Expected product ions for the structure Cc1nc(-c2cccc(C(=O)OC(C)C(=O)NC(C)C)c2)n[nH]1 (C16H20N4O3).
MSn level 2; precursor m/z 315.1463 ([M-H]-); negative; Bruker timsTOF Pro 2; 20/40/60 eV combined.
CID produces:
157.0643 (6);
158.0720 (87) = C9H8N3-;
202.0617 (100) = C10H8N3O2-;
243.1250 (14) = C13H15N4O-;
315.1460 (89) = C16H19N4O3-
CCS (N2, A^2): 179.7
